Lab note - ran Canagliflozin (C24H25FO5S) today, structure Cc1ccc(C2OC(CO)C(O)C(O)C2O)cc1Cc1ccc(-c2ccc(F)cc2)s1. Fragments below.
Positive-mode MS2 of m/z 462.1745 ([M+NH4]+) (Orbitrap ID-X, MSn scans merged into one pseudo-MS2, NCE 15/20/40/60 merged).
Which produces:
STRONG (>30%) | 119.0854,191.0323,249.1118,267.1223
MEDIUM (5-30%) | 44.9793,91.0541,105.0697,117.0697,146.0524,147.0602,147.0802,325.1062
